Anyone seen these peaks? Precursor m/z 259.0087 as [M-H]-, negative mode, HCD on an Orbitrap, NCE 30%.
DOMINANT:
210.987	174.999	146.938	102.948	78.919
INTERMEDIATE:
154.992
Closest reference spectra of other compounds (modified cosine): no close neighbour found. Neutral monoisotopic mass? 260.0160. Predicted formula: C9H13BrN2O2. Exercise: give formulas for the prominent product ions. 210.987 C8H8BrN2-; 78.919 Br-. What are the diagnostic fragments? 78.919 = bromide. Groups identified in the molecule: alcohol, pyridine, aryl bromide. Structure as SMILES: Cc1nc(NC(CO)CO)ccc1Br.
